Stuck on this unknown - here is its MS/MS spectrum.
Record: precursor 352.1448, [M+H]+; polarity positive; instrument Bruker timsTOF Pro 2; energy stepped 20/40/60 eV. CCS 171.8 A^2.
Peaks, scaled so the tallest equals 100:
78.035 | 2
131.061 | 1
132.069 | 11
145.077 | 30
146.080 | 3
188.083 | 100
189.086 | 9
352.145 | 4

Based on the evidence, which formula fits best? C15H21N5O3S. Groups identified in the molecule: sulfonamide, urea, pyridine, piperazine, imidazole. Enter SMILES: CS(=O)(=O)N1CCN(C(=O)NCCc2cn3ccccc3n2)CC1.
